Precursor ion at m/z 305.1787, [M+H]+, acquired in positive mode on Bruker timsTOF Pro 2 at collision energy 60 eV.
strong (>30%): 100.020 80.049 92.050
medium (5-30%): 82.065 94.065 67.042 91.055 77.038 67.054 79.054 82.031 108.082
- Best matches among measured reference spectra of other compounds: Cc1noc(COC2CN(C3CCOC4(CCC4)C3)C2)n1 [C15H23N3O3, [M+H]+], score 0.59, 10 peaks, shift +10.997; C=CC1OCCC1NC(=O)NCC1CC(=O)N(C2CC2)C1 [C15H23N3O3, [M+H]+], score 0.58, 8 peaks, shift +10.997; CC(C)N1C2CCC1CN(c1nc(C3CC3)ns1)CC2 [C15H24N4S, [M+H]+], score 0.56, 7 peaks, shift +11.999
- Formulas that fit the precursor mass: C13H22F2N4O2 (+1.1 ppm), C15H28O4S (+2.0 ppm), C17H30Cl2 (-3.4 ppm), C13H25FN4OS (-6.2 ppm); 17 CHNOPSFCl formulas within 10 ppm
- What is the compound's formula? C13H22F2N4O2
- Deduced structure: CCC(CC)CN(CC)C(=O)c1cn(C(F)(F)CO)nn1
